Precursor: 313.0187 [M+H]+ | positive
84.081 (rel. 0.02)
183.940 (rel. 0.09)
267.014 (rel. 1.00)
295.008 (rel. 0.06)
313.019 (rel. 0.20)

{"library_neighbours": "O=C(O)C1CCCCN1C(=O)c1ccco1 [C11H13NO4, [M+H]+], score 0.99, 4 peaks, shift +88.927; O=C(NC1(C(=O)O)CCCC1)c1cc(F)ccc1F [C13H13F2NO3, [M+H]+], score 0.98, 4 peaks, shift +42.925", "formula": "C12H13BrN2O3", "groups": "carboxylic acid; amide; pyridine; piperidine; aryl bromide", "smiles": "O=C(O)C1CCCCN1C(=O)c1ccc(Br)cn1", "instrument": "Bruker timsTOF Pro 2", "collision_energy": "20 eV", "ccs": "159.5"}
